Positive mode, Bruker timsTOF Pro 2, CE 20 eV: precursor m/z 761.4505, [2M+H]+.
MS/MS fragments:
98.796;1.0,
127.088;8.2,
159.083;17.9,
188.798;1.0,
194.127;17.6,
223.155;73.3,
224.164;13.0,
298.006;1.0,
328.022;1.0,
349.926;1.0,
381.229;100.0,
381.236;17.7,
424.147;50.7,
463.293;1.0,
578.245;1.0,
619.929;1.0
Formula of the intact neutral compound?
C22H28N4O2
Structure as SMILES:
CCc1oc2ccccc2c1CNCC1CC(=O)N(C)C1c1cnn(C)c1C
